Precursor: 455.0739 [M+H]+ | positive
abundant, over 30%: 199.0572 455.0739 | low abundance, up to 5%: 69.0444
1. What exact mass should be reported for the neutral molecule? 454.0673
2. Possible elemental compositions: C24H20Cl2N2OS (-1.6 ppm), C14H22F3O9PS (-1.8 ppm), C12H21F6O7PS (+3.6 ppm), C15H12F6N6O2S (+4.3 ppm), C15H18F3N4O5PS (-4.7 ppm); 205 CHNOPSFCl formulas within 5 ppm
3. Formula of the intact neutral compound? C24H20Cl2N2OS
4. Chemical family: Organosulfur compounds > Thioethers > Aryl thioethers
5. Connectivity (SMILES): Clc1ccc(C(Cn2ccnc2)OCc2ccc(Sc3ccccc3)cc2)c(Cl)c1
6. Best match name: Fenticonazole
7. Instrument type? Orbitrap ID-X
8. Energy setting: 20% (normalized)
